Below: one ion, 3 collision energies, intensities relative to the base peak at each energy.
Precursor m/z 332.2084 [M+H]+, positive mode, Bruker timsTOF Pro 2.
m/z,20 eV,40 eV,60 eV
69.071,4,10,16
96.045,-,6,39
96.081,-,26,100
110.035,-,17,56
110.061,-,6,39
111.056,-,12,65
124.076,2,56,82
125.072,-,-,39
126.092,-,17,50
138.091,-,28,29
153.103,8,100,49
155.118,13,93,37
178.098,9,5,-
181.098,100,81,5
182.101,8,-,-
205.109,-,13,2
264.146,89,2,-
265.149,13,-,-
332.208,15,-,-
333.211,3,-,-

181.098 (C9H13N2O2+) rules the low-energy spectrum, and 96.081 (C6H10N+) rules the high-energy one.
formula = C17H25N5O2
smiles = CC(C1CC1)n1cc(NC(=O)N2CCCC3C(=O)N(C)CC32)cn1
